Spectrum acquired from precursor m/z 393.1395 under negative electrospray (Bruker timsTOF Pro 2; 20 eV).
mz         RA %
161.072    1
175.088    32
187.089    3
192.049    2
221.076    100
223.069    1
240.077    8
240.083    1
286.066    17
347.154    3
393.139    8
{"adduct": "[M-H]-", "formula": "C21H22N4O2S", "rdbe": "13", "groups": "amide; thioether; benzene ring; pyridine; imidazole", "smiles": "Cc1cccc(NC(=O)C2CSCN2C(=O)Cc2cn3cccc(C)c3n2)c1"}
